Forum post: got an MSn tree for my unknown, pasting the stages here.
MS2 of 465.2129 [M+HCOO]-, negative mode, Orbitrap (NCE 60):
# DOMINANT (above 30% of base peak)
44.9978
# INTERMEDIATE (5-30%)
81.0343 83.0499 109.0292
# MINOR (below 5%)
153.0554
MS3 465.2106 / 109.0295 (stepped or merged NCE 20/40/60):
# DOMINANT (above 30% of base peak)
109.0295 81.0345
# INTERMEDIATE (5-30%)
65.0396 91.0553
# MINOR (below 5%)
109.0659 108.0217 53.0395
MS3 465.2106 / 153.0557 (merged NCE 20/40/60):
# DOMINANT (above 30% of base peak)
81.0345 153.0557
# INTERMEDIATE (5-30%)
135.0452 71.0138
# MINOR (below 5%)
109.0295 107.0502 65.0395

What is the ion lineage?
C24H33O9-, minus C18H28O7 gives C6H5O2-
C24H33O9-, minus C16H24O6 gives C8H9O3-
Q: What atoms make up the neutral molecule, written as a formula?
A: C23H32O7
Q: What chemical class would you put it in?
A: Naphthofurans
Q: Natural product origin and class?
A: Terpenoids / Sesquiterpenoids
Q: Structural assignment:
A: CC(O)C(O)C=CC=CC(=O)OC1C=C2COC(=O)C2(O)C2(C)CCCC(C)(C)C12
Q: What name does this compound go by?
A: threo-6'-Hydroxyustusolate C
